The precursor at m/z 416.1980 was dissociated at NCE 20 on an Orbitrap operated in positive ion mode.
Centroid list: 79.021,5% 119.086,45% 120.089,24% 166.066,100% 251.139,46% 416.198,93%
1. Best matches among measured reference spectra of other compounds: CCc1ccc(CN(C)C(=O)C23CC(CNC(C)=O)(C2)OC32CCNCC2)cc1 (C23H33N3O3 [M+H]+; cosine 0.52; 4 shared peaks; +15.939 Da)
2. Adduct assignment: [M+H]+
3. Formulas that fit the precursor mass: C22H26FN3O4 (0.0 ppm), C17H29F4N3O2S (-2.3 ppm), C19H27F2N3O5 (-2.8 ppm), C16H35FN3O2PS2 (+3.6 ppm), C17H36Cl2N3O2P (-3.6 ppm); 55 CHNOPSFCl formulas within 5 ppm
4. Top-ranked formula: C22H26FN3O4
5. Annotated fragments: 251.139 C13H19N2O3+, 166.066 C9H9FNO+
6. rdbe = 11
7. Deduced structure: O=C(NCCN1CCN(c2cccc3c2OCC(CO)O3)CC1)c1ccc(F)cc1
8. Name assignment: Flesinoxan
